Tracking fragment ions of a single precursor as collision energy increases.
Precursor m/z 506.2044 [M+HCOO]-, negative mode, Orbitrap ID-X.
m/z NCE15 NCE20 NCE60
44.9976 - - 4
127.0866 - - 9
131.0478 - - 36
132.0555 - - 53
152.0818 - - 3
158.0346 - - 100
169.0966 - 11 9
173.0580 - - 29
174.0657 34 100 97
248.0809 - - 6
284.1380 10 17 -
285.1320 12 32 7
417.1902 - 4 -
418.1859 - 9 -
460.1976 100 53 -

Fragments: 460.1976 C25H26N5O4-
Formula: C25H27N5O4
Name: N-[4-(5-{1-[2-(4-ACETAMIDOPHENYL)ACETYL]PIPERIDIN-3-YL}-1,2,4-OXADIAZOL-3-YL)PHENYL]ACETAMIDE
Smiles: CC(=O)Nc1ccc(CC(=O)N2CCCC(c3nc(-c4ccc(NC(C)=O)cc4)no3)C2)cc1
